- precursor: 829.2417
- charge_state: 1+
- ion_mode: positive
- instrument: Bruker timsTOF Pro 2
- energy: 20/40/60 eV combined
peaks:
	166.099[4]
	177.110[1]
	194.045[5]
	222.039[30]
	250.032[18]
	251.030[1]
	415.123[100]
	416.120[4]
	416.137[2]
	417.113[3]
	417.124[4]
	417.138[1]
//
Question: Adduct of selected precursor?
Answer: [2M+H]+
Question: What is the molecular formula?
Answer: C20H19FN4O3S
Question: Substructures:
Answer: amide; benzene ring; pyridine; thiazole; aryl fluoride
Question: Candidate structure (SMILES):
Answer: Cc1sc(=O)n(CC(=O)Nc2cc(C(=O)N(C)C)ccn2)c1-c1ccc(F)cc1
